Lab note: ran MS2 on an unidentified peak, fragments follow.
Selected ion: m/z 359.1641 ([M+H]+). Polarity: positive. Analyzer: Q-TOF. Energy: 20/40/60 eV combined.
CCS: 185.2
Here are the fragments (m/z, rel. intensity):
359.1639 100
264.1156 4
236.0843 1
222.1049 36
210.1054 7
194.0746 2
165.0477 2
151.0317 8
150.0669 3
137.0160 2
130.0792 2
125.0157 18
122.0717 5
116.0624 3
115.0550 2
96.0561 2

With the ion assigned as [M+H]+, the free molecule has mass 359.1641 - 1.0073 = 358.1568.
formula_candidates=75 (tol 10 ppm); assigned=C19H23ClN4O; error=+2.2 ppm; rdbe=10
Here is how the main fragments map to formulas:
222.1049 C13H17ClN+, loss of C6H7N3O
210.1054 C12H17ClN+, loss of C7H7N3O
151.0317 C9H8Cl+, loss of C10H16N4O
125.0157 C7H6Cl+, loss of C12H18N4O; chlorobenzyl
122.0717 C6H8N3+, loss of C13H16ClNO
Observed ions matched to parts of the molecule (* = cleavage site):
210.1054 *N1CCC(C)(c2ccc(Cl)cc2)CC1
122.0717 *C1CCc2nncn2C1
Best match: CC1(c2ccc(Cl)cc2)CCN(C(=O)C2CCc3nncn3C2)CC1 [C19H23ClN4O]
